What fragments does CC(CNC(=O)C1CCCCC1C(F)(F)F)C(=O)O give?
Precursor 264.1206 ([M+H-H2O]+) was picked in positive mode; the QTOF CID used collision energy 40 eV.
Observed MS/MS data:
m/z        Rel. Int.  ion
--------------------------------
65.021     0.02       C2H3F2+
69.033     0.02       C4H5O+
85.045     0.03       C5H6F+
86.060     0.19       C4H8NO+
91.055     0.05       C7H7+
103.035    0.10       C5H5F2+
109.044    0.20       C7H6F+
111.061    0.61       C7H8F+
123.042    0.08       C5H6F3+
131.067    1.00       C7H9F2+
151.074    0.14       C7H10F3+
Collision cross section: 151.4
